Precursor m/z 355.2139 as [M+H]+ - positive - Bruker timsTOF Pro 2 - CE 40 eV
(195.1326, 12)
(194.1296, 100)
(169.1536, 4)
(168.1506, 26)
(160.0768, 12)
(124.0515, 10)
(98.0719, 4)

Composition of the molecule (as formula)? C20H26N4O2. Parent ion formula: C20H27N4O2+. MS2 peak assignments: 194.1296 C10H16N3O+, 168.1506 C9H18N3+, 160.0768 C10H10NO+, 124.0515 C5H6N3O+, 98.0719 C4H8N3+. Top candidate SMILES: COc1ccc2[nH]cc(CC(=O)Nc3cc(CCC(C)C)nn3C)c2c1.
